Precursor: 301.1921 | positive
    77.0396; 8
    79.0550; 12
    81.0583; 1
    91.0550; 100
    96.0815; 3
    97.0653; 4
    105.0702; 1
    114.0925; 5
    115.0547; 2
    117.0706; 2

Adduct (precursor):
[M+H]+
What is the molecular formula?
C18H24N2O2
Exercise: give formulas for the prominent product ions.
91.0550 C7H7+; 79.0550 C6H7+; 77.0396 C6H5+
Notable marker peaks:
91.0550 = benzyl/tropylium; 77.0396 = phenyl
Output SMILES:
O=C(NC1CC2CCC1O2)NC(c1ccccc1)C1CCC1
Instrument:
Bruker timsTOF Pro 2
Energy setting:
60 eV
CCS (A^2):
171.6
